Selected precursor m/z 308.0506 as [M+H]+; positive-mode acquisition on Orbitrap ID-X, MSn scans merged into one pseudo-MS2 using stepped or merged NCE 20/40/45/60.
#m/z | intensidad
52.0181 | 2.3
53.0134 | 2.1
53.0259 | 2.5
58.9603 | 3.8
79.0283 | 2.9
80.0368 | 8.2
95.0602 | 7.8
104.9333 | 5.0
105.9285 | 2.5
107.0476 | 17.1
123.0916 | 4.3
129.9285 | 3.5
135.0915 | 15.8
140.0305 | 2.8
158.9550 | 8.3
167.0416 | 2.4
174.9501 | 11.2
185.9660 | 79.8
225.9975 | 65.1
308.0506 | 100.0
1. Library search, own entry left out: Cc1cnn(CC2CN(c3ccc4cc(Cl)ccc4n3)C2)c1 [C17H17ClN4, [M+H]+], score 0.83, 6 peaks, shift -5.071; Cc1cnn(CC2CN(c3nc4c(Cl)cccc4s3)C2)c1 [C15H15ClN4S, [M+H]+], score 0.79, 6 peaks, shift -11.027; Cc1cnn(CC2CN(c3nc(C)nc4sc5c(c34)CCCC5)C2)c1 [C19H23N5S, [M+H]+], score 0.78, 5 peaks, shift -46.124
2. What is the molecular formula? C12H14BrN5
3. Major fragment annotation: 225.9975 C8H9BrN3+; 185.9660 C5H5BrN3+; 158.9550 C4H4BrN2+; 135.0915 C8H11N2+; 123.0916 C7H11N2+; 107.0476 C5H5N3+; 95.0602 C5H7N2+; 80.0368 C4H4N2+
4. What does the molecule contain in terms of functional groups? pyrazole, pyrimidine, aryl bromide
5. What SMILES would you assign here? C(C1CN(c2ncc(Br)cn2)C1)n1cc(C)cn1
